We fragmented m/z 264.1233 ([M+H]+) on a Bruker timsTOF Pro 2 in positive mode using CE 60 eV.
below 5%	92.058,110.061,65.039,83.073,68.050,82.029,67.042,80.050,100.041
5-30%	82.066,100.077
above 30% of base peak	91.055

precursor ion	C14H18NO4+
diagnostic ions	91.055 = benzyl/tropylium
formula	C14H17NO4
groups	carboxylic acid; amide; alcohol; benzene ring; piperidine
smiles	O=C(Cc1ccccc1)N1CCCC(O)(C(=O)O)C1
